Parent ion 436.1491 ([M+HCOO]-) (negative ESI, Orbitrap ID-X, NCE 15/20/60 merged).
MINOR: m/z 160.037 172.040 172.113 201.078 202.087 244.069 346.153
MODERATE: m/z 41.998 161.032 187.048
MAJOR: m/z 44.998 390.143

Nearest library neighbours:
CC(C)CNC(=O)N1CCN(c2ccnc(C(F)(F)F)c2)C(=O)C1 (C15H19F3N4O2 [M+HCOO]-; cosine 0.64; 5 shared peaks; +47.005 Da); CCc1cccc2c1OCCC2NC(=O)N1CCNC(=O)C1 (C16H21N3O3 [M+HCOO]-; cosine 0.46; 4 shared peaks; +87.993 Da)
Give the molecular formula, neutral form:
C20H20F3N3O2
Write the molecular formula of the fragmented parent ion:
C21H21F3N3O4-
Peak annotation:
390.143 C20H19F3N3O2-; 346.153 C19H19F3N3-; 41.998 CNO-
Are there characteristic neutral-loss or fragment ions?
41.998 = cyanate
What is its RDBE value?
11
Elucidated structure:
C(C)C(C(=O)N1CCN(c2ccnc(C(F)(F)F)c2)C(=O)C1)c1ccccc1
